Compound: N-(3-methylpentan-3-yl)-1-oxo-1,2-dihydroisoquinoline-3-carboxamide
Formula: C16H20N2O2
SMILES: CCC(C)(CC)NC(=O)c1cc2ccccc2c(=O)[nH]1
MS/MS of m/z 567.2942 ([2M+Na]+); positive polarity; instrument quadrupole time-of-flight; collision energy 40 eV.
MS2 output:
    89.0387/4
    94.0644/3 "C6H8N+"
    172.0394/30 "C10H6NO2+"
    189.0659/37 "C10H9N2O2+"
    197.0619/11
    295.1421/100 "C16H20N2NaO2+"
